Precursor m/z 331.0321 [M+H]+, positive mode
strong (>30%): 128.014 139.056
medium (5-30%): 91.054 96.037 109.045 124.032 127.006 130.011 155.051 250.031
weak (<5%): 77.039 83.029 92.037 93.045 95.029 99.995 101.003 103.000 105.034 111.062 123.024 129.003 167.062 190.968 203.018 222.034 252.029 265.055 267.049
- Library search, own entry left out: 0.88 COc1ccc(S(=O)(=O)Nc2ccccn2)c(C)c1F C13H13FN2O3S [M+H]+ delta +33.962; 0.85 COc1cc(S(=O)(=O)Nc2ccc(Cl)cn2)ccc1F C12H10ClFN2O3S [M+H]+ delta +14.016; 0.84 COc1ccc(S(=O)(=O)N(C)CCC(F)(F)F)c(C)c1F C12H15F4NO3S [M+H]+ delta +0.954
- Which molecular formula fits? C13H12ClFN2O3S
- Identify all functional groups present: methoxy, sulfonamide, benzene ring, pyridine, aryl fluoride, aryl chloride
- Translate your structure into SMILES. COc1ccc(S(=O)(=O)Nc2ncccc2Cl)c(C)c1F
- Instrument: Bruker timsTOF Pro 2
- Which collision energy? 40 eV
- CCS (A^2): 168.1
